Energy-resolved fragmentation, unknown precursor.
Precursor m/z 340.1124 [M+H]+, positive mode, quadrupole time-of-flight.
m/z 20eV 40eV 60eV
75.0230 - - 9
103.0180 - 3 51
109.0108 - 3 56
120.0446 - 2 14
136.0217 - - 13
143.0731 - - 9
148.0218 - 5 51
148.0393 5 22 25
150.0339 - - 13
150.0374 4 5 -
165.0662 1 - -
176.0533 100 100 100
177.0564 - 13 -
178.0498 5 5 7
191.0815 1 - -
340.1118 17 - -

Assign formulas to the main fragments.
176.0533 C10H10NS+; 148.0393 C8H6NO2+; 148.0218 C8H6NS+; 136.0217 C7H6NS+; 120.0446 C7H6NO+; 103.0180 C7H3O+
Which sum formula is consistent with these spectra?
C18H17N3O2S
Proposed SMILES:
CC(Cc1nc2ccccc2s1)NC(=O)c1ccc(C(N)=O)cc1
